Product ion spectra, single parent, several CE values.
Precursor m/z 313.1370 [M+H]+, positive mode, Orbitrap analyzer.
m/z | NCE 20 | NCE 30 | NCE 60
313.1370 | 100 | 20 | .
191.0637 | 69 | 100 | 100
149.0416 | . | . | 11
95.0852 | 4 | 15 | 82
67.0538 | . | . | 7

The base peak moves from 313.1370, C18H21N2OS+, at the lowest energy to 191.0637, C10H11N2S+, at the highest.
Which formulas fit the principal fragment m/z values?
191.0637 C10H11N2S+; 95.0852 C7H11+
Assigned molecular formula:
C18H20N2OS
Which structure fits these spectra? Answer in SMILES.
Cc1sc(NC(=O)C2CC3CCC2C3)nc1-c1ccccc1
